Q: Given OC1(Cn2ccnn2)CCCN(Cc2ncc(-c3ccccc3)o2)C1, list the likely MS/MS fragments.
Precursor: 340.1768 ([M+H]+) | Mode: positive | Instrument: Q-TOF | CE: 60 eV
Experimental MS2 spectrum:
strong (>30%): 103.0545
medium (5-30%): 77.0388 96.0811 98.0602 105.0338 110.0966
weak (<5%): 84.0809 112.0759
